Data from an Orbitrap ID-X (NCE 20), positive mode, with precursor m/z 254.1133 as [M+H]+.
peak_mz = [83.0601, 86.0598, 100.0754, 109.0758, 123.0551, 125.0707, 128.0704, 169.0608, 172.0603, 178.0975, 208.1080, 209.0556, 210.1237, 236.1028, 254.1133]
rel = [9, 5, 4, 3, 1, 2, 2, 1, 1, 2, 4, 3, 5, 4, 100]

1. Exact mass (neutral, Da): 253.1063
2. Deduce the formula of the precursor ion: C11H16N3O4+
3. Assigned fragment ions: 236.1028 C11H14N3O3+, 210.1237 C10H16N3O2+, 209.0556 C9H9N2O4+, 208.1080 C10H14N3O2+, 109.0758 C6H9N2+, 100.0754 C5H10NO+, 86.0598 C4H8NO+, 83.0601 C4H7N2+
4. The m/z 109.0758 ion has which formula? C6H9N2+
5. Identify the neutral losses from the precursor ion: H2O (water) to 236.1028; CO2 (carbon dioxide) to 210.1237; C2H7N (dimethylamine or ethylamine) to 209.0556; CH2O2 (formic acid (or H2O + CO)) to 208.1080
6. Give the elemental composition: C11H15N3O4
7. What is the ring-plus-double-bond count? 6
8. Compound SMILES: CCN1C(=O)COC(C(=O)O)C1c1ccnn1C
